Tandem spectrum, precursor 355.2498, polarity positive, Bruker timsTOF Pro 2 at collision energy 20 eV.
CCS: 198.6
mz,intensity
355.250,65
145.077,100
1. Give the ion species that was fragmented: [M+H]+
2. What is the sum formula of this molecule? C21H30N4O
3. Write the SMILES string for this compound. Cc1ccn2c(CN3CCC(NC(=O)CC4CCCC4)CC3)cnc2c1
